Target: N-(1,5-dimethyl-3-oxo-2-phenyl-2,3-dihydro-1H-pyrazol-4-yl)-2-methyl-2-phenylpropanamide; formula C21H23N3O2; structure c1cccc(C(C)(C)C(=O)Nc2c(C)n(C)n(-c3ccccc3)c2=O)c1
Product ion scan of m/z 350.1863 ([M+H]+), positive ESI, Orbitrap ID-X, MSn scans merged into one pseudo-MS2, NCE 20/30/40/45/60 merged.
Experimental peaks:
350.1862 377 C21H24N3O2+
332.1758 168 C21H22N3O+
214.0975 999 C12H12N3O+
208.0869 101 C13H10N3+
119.0853 351 C9H11+
91.0540 353
65.0385 155
56.0494 479 C3H6N+
